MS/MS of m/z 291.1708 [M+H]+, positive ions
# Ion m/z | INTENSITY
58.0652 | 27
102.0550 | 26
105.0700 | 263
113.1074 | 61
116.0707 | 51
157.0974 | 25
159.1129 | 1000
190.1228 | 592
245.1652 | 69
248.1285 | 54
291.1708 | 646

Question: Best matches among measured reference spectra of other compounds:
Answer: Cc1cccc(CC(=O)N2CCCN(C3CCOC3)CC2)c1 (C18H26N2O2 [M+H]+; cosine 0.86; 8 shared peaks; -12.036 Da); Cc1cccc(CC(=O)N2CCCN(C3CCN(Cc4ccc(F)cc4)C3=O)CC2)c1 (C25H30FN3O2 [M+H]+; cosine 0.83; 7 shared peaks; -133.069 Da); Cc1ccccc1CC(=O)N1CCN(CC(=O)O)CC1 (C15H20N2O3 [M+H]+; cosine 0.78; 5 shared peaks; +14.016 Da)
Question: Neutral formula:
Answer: C16H22N2O3
Question: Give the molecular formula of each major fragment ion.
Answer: 248.1285 C14H18NO3+; 245.1652 C15H21N2O+; 190.1228 C12H16NO+; 159.1129 C7H15N2O2+; 116.0707 C5H10NO2+; 113.1074 C6H13N2+; 105.0700 C8H9+
Question: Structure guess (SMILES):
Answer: CC(C(=O)N1CCCN(CC(=O)O)CC1)c1ccccc1
Question: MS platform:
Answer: Orbitrap ID-X
Question: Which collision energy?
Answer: NCE 20%
